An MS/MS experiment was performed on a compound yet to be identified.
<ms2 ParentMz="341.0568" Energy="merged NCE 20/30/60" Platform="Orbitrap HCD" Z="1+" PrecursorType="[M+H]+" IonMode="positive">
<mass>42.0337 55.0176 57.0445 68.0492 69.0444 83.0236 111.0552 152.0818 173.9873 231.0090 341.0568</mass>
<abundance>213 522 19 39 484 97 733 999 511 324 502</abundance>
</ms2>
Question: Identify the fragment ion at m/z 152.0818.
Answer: C7H10N3O+
Question: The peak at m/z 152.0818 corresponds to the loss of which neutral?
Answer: C7H5Cl2NO
Question: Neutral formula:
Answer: C14H14Cl2N4O2
Question: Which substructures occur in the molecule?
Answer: amide, tertiary amine, benzene ring, aryl chloride
Question: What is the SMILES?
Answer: Cc1noc(C2CN(CC(=O)Nc3ccc(Cl)c(Cl)c3)C2)n1
